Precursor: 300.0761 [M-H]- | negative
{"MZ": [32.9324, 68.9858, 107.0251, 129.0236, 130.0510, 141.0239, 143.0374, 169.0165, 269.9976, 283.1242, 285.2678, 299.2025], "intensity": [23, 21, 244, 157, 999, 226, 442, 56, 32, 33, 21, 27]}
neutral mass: 301.0829
candidate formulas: C12H16ClN3O4 (+1.5 ppm), C13H12ClN7 (-3.0 ppm), C12H19Cl2F2NO (+7.3 ppm), C9H16FNO9 (+8.2 ppm); 45 CHNOPSFCl formulas within 10 ppm
formula: C12H16ClN3O4
smiles: Cc1nn(CC(=O)N2CCOCC2C(=O)O)c(C)c1Cl
instrument: Bruker timsTOF Pro 2
collision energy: 60 eV
ccs: 170.1
